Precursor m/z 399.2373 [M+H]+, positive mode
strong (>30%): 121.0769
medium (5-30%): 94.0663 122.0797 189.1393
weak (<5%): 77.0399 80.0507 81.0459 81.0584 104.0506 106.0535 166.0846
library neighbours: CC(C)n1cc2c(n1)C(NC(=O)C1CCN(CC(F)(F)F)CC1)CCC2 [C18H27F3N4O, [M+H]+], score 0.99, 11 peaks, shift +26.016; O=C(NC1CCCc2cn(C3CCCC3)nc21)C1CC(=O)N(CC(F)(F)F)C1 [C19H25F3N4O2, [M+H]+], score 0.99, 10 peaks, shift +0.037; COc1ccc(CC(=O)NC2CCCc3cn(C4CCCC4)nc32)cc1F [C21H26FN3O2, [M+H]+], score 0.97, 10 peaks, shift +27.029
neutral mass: 398.2293
formula: C20H29F3N4O
rdbe: 7
groups: amide, tertiary amine, piperidine, pyrazole, trifluoromethyl
smiles: O=C(NC1CCCc2cn(C3CCCC3)nc21)C1CCN(CC(F)(F)F)CC1
instrument: Bruker timsTOF Pro 2
collision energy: 60 eV
ccs: 196.8
